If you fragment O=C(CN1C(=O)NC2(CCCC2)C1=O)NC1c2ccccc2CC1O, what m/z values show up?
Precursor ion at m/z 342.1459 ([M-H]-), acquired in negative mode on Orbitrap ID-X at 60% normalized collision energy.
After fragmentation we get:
[41.9981,1.000] CNO-
[153.0663,0.998] C7H9N2O2-
[167.0818,0.217] C8H11N2O2-
[210.0882,0.082] C9H12N3O3-
